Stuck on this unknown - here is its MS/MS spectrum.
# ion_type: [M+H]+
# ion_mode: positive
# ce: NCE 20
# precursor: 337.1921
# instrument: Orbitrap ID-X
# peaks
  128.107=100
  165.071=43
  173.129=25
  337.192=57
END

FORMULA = C18H25FN2O3
SMILES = CC(C)(C(=O)NC1CCCOc2cc(F)ccc21)N1CCOCC1
